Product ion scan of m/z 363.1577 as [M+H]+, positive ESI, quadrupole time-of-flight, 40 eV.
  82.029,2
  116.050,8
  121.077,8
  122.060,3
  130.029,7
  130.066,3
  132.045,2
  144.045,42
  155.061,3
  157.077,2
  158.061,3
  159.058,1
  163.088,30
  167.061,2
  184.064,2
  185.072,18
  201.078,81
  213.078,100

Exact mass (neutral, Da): 362.1491. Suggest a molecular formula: C19H18N6O2. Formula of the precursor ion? C19H19N6O2+. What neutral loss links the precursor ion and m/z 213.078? C8H10N2O. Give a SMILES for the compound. CC(=O)Nc1ccc(NCc2nnc3n(C)c(=O)c4ccccc4n23)cc1.
